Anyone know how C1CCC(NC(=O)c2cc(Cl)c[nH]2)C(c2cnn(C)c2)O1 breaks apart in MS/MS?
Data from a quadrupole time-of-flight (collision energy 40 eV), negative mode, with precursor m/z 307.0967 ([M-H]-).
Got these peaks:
ms2 <- data.frame(mass = c(99.995, 124.991, 143.002, 153.103, 307.093),
  abundance = c(100, 9, 27, 4, 5),
  ann = c("C4H3ClN-", "C5H2ClN2-", "C5H4ClN2O-", "C8H13N2O-", NA))
